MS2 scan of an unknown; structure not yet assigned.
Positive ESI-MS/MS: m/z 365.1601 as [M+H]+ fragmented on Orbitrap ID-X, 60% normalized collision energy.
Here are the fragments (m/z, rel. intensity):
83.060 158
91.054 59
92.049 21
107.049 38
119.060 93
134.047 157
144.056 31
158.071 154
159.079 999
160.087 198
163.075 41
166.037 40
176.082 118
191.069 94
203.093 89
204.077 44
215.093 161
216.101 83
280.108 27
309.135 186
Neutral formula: C20H20N4O3. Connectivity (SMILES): c12cc(CCNC(=O)c3cc(-n4ccnc4C)ccn3)ccc1OCCO2.
